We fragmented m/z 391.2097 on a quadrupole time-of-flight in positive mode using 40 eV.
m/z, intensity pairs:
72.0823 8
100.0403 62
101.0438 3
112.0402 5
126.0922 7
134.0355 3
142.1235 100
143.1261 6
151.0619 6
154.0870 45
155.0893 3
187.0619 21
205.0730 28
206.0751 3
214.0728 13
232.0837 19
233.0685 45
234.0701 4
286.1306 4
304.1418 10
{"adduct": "[M+H]+", "formula": "C18H26N6O4", "name": "N'-[3-(morpholin-4-yl)butan-2-yl]-N-{2-oxo-1H,2H,3H-imidazo[4,5-b]pyridin-5-yl}butanediamide", "smiles": "CC(NC(=O)CCC(=O)Nc1ccc2[nH]c(=O)[nH]c2n1)C(C)N1CCOCC1"}
